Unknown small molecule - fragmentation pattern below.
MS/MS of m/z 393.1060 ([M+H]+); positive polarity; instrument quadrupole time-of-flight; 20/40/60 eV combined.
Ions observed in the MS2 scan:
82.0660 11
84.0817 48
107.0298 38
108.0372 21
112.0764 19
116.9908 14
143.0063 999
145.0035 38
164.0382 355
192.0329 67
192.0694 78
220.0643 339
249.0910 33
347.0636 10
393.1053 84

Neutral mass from [M+H]+: 393.1060 - 1.0073 = 392.0987 Da.
Accurate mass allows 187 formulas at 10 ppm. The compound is C16H22ClFN2O4S (+3.7 ppm, 6 rings plus double bonds).
Major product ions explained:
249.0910 C9H17N2O4S+, loss of C7H6ClF
220.0643 C8H14NO4S+, loss of C8H9ClFN
192.0694 C7H14NO3S+, loss of C9H9ClFNO
192.0329 C6H10NO4S+, loss of C10H13ClFN
164.0382 C5H10NO3S+, loss of C11H13ClFNO
143.0063 C7H5ClF+, loss of C9H18N2O4S
107.0298 C7H4F+, loss of C9H19ClN2O4S
84.0817 C5H10N+, loss of C11H13ClFNO4S; tetrahydropyridinium (piperidine type)
Each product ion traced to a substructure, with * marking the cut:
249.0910 *N(C)S(=O)(=O)N1CCCC(C(=O)OCC)C1
220.0643 *S(=O)(=O)N1CCCC(C(=O)OCC)C1
192.0329 *OC(=O)C1CCCN(S(*)(=O)=O)C1
143.0063 *Cc1c(F)cccc1Cl
What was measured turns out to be CCOC(=O)C1CCCN(S(=O)(=O)N(C)Cc2c(F)cccc2Cl)C1, i.e. C16H22ClFN2O4S.
